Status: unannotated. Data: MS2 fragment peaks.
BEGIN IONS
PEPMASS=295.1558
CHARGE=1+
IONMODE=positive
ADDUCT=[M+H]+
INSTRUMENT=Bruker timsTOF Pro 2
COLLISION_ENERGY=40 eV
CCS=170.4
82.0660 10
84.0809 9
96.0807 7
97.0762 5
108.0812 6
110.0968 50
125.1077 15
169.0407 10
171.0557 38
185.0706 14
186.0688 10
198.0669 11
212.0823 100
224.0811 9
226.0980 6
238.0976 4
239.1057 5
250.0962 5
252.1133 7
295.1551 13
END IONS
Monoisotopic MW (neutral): 294.1481
Which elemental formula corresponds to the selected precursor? C17H19N4O+
Which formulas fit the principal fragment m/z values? 212.0823 C12H10N3O+; 198.0669 C11H8N3O+; 171.0557 C10H7N2O+; 169.0407 C10H5N2O+; 125.1077 C7H13N2+; 110.0968 C7H12N+; 84.0809 C5H10N+; 82.0660 C5H8N+
Anyone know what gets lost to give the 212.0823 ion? C5H9N
MolecularFormula: C17H18N4O
Groups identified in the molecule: tertiary amine, benzene ring, piperazine, pyrrolidine, furan, pyrimidine
Elucidated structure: c12oc3ccccc3c1ncnc2N1CCN2CCCC2C1
